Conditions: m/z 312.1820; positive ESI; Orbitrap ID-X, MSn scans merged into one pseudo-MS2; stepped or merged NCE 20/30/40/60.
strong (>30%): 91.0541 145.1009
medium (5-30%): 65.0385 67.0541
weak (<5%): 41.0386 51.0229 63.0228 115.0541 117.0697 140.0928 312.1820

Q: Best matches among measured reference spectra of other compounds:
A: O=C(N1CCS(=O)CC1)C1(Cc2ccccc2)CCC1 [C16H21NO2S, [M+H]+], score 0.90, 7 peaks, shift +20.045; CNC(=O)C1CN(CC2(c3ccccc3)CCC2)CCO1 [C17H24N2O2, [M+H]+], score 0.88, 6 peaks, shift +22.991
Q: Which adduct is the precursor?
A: [M+H]+
Q: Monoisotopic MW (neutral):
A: 311.1746
Q: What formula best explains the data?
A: C17H21N5O
Q: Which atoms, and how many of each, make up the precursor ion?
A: C17H22N5O+
Q: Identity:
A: 5-[1-(1-phenylcyclopentanecarbonyl)pyrrolidin-3-yl]-2H-1,2,3,4-tetrazole
Q: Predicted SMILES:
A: O=C(N1CCC(c2nn[nH]n2)C1)C1(c2ccccc2)CCCC1
